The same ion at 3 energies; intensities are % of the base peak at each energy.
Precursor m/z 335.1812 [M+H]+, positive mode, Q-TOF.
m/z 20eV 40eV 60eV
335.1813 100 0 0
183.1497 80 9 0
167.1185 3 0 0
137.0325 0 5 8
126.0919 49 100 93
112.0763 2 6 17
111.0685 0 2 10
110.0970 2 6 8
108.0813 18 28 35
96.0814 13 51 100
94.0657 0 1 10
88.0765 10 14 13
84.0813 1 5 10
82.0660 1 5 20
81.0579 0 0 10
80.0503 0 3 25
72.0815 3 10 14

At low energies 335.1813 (C13H22F3N6O+) dominates the spectrum; 96.0814 (C6H10N+) does so at high energies.
{"fragments": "183.1497 C10H19N2O+, 126.0919 C7H12NO+, 112.0763 C6H10NO+, 108.0813 C7H10N+, 96.0814 C6H10N+, 82.0660 C5H8N+, 72.0815 C4H10N+", "formula": "C13H21F3N6O", "smiles": "CCN1CCC2OCCN(Cc3nnnn3CC(F)(F)F)C2C1"}
